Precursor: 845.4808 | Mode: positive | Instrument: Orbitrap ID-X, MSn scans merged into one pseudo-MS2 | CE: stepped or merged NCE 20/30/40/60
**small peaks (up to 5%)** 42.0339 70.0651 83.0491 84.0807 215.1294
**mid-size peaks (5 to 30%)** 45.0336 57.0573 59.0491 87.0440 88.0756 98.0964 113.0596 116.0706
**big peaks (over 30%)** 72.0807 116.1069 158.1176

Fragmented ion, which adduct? [M+H]+. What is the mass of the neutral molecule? 844.4746. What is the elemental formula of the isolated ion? C43H66FN6O10+. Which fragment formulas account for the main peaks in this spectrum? 158.1176 C8H16NO2+, 116.1069 C6H14NO+, 116.0706 C5H10NO2+, 98.0964 C6H12N+, 88.0756 C4H10NO+, 87.0440 C4H7O2+, 72.0807 C4H10N+, 45.0336 C2H5O+. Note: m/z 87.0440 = C4H7O2+. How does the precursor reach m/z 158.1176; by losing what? C35H50FN5O8. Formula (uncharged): C43H65FN6O10. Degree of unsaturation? 14. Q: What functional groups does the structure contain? lactone, ketone, alcohol, methoxy, tertiary amine, aniline nitrogen, carbamate. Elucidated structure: CCC1OC(=O)C(C)(F)C(=O)C(C)C(OC2OC(C)CC(N(C)C)C2O)C(C)(OC)CC(C)C(=O)C(C)C2N(CCCCn3cc(-c4cccc(N)c4)nn3)C(=O)OC12C. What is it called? Solithromycin.
